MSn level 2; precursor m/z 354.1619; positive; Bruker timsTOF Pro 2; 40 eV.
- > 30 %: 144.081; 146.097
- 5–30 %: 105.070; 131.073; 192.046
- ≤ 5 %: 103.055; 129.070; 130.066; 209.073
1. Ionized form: [M+H]+
2. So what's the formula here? C20H20FN3O2
3. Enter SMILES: CN1Cc2ccccc2C(NC(=O)c2cc3c(cc2F)NC(=O)CC3)C1
